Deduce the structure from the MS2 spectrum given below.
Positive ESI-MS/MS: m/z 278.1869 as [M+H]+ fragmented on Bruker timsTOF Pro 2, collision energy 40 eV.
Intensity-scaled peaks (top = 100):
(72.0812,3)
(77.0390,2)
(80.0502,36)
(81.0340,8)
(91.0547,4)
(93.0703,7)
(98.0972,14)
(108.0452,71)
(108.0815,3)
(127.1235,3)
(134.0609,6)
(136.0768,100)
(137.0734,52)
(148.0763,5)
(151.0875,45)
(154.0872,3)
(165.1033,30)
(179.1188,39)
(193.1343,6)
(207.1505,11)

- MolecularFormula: C15H23N3O2
- What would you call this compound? (3S)-4-[(6-ethoxypyridin-2-yl)methyl]-3-ethyl-1,4-diazepan-2-one
- What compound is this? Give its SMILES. c1cc(CN2CCCNC(=O)C2CC)nc(OCC)c1
